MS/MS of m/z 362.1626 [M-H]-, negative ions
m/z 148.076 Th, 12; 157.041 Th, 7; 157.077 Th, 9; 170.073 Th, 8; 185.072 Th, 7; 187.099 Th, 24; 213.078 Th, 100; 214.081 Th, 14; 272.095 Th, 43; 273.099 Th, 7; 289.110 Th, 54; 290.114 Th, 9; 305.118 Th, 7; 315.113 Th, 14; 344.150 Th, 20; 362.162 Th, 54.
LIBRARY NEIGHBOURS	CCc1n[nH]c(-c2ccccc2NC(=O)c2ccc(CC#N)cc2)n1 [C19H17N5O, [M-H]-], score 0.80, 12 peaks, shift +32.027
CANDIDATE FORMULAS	C20H21N5O2 (+1.0 ppm), C19H25NO6 (+4.7 ppm), C16H27ClFN3O3 (-7.2 ppm); 56 CHNOPSFCl formulas within 10 ppm
FORMULA	C20H21N5O2
SMILES	CCc1n[nH]c(-c2ccccc2NC(=O)c2ccc(CNC(C)=O)cc2)n1
INSTRUMENT	Bruker timsTOF Pro 2
COLLISION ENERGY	40 eV
CCS	199.2
